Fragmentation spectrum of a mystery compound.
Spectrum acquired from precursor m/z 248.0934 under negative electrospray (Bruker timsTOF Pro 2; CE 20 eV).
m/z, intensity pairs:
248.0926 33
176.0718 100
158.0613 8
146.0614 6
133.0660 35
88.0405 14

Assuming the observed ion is [M-H]-, M is 248.0934 + 1.0073 = 249.1007 Da.
Accurate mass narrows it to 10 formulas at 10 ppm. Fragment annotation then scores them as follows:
C13H15NO4 +2.3 ppm, 100%
C8H16ClN5O2 +5.7 ppm, 100%
C7H16N5O3P +6.4 ppm, 100%
C11H12FN5O -7.7 ppm, 100%
Tied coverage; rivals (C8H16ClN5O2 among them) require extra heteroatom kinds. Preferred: C13H15NO4, +2.3 ppm, RDBE 7.
Fragment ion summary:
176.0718 C10H10NO2-, loss of C3H4O2
158.0613 C10H8NO-, loss of C3H6O3
146.0614 C9H8NO-, loss of C4H6O3
133.0660 C9H9O-, loss of C4H5NO3
88.0405 C3H6NO2-, loss of C10H8O2
Substructures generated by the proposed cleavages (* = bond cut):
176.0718 *NC(=O)C1COc2ccccc2C1
133.0660 *C1COc2ccccc2C1
88.0405 *NCCC(=O)O
Structure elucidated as C1c2ccccc2OCC1C(=O)NCCC(=O)O; its formula is C13H15NO4.
